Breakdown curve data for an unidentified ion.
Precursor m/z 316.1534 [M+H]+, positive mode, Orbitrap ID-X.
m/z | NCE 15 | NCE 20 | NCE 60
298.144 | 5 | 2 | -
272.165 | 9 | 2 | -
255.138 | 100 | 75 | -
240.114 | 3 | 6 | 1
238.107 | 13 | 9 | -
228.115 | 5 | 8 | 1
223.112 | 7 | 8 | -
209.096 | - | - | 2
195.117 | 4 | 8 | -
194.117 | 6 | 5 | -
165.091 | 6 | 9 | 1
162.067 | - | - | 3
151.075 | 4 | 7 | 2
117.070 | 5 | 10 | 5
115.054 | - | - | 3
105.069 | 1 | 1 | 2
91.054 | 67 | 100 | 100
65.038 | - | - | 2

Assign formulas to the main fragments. 238.107 C12H16NO4+; 91.054 C7H7+
State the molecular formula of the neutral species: C18H21NO4
Identify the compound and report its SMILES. COc1ccc(CCNC(=O)OCc2ccccc2)cc1OC
